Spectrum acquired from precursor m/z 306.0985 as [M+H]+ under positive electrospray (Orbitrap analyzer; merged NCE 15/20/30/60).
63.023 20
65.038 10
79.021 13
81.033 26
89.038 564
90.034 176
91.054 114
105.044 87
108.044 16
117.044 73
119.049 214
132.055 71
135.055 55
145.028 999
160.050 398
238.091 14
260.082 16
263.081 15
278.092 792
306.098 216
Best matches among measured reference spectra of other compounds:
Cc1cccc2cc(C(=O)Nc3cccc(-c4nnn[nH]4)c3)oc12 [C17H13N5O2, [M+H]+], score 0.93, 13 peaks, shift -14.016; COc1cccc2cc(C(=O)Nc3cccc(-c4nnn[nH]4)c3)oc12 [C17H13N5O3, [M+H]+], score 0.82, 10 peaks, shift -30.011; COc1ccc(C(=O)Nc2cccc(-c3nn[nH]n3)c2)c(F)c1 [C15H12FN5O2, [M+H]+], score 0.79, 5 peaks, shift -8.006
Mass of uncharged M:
305.0913
Candidate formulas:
C16H11N5O2 (-0.2 ppm), C8H21ClN3O5P (+1.6 ppm), C7H17ClFN5O5 (+3.3 ppm), C11H11F4N5O (+4.1 ppm); 24 CHNOPSFCl formulas within 5 ppm
Molecular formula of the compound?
C16H11N5O2
Fragment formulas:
145.028 C9H5O2+; 119.049 C8H7O+; 91.054 C7H7+; 90.034 C6H4N+; 89.038 C7H5+
Which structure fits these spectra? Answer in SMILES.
O=C(Nc1cccc(-c2nn[nH]n2)c1)c1cc2ccccc2o1
